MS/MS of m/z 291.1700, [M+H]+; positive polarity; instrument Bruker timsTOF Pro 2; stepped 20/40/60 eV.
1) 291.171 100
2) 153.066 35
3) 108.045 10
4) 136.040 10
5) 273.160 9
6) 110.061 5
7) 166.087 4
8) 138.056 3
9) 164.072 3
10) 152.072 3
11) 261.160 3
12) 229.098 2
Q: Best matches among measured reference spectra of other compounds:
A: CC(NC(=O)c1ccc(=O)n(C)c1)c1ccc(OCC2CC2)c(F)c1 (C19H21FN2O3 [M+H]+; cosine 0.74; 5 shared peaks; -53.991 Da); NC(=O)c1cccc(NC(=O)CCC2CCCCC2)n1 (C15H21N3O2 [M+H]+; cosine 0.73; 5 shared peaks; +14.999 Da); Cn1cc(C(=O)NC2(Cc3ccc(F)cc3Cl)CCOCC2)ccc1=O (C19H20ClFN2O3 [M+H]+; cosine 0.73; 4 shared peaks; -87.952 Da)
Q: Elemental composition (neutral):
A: C16H22N2O3
Q: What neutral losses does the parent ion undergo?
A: H2O (water) to 273.160
Q: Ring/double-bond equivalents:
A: 7
Q: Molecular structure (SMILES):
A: Cn1cc(C(=O)NC2CCOC23CCCCC3)ccc1=O
